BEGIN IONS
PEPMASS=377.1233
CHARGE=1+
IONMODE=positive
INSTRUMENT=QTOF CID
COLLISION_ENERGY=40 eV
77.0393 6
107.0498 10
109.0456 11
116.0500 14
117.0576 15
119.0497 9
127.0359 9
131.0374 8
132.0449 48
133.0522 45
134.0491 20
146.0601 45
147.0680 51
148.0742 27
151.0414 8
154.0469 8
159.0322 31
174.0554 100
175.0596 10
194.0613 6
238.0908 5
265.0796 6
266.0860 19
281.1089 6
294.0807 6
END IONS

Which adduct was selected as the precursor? [M+H]+
What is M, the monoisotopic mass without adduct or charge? 376.1147
Assigned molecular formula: C18H15F3N4O2
Substructures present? amide, methoxy, benzene ring, aryl fluoride
Chemical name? N-[2,2-difluoro-2-(3-fluorophenyl)ethyl]-1-(3-methoxyphenyl)-1H-1,2,3-triazole-4-carboxamide
Annotated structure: C(F)(F)(CNC(=O)c1cn(-c2cccc(OC)c2)nn1)c1cccc(F)c1
